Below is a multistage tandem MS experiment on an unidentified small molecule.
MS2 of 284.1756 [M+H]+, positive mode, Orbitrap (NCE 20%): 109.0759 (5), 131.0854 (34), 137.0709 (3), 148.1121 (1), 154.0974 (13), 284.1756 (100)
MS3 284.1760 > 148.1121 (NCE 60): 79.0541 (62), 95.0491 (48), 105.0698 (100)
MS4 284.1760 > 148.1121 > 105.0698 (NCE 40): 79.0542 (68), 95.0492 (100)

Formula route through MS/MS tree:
C17H22N3O+ -(C7H8N2O)-> C10H14N+ -(C2H5N)-> C8H9+
Elemental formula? C17H21N3O. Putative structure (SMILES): Cc1ccc2c(c1)CCC2NC(=O)Cc1c(C)n[nH]c1C.
